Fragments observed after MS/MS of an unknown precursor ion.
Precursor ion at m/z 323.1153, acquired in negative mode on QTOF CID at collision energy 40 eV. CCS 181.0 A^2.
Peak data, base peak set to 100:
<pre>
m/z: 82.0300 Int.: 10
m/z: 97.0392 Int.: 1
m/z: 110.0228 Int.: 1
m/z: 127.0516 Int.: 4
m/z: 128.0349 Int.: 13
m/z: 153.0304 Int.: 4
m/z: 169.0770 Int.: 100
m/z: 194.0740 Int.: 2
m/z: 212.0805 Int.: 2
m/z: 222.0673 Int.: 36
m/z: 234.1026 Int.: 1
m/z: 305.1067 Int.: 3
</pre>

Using [M-H]-, the arithmetic 323.1153 + 1.0073 gives 324.1226 Da for M.
Accurate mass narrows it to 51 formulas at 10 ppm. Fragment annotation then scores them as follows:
C17H16N4O3 +1.0 ppm, 100%
C9H20N6O5S +3.0 ppm, 100%
C12H17ClN8O +3.7 ppm, 100%
C15H21N2O4P -4.1 ppm, 100%
C11H17N8O2P +4.2 ppm, 100%
Candidate C17H16N4O3 preferred (+1.0 ppm, RDBE 12); candidates such as C9H20N6O5S achieve the same coverage only with more heteroatom kinds.
Consistent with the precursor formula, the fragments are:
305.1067 C17H13N4O2-, loss of water (H2O)
222.0673 C13H8N3O-, loss of C4H7NO2
169.0770 C11H9N2-, loss of C6H6N2O3
153.0304 C6H5N2O3-, loss of C11H10N2
127.0516 C5H7N2O2-, loss of C12H8N2O
82.0300 C4H4NO-, loss of C13H11N3O2
Record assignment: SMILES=Cc1nc(-c2ccccc2)ncc1C(=O)NC1CCC(=O)NC1=O; formula=C17H16N4O3
